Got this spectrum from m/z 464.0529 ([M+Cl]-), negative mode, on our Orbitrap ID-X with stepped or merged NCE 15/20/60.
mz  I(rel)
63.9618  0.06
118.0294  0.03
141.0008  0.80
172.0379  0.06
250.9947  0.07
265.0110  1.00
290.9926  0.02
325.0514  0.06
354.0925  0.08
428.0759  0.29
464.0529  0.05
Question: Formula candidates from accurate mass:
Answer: C15H14F3N7O3S (+0.9 ppm), C20H11N7O5 (+3.1 ppm), C20H19N3O4S2 (+4.2 ppm); 125 CHNOPSFCl formulas within 5 ppm
Question: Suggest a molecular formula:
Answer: C20H19N3O4S2
Question: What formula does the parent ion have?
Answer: C20H19ClN3O4S2-
Question: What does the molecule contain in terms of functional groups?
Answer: amide, sulfone, thioether, benzene ring
Question: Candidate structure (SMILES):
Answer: CCOc1ccc(NC(=O)CSc2ccc(S(=O)(=O)c3ccccc3)nn2)cc1
Question: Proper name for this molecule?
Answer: 2-{[6-(BENZENESULFONYL)PYRIDAZIN-3-YL]SULFANYL}-N-(4-ETHOXYPHENYL)ACETAMIDE
